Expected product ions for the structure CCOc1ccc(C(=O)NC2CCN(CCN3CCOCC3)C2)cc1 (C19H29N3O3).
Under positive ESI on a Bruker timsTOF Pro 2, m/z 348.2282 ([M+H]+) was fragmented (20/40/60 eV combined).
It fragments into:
|mz|Int.|annotation|
|-----|-----|-----|
|348.2291|1.00|C19H30N3O3+|
|261.1605|0.33|C15H21N2O2+|
|149.0602|0.25|C9H9O2+|
|121.0291|0.27|C7H5O2+|
|114.0918|0.85|C6H12NO+|
|96.0814|0.20|C6H10N+|
|93.0342|0.04|C6H5O+|
|84.0814|0.03|C5H10N+|
|70.0660|0.04|C4H8N+|
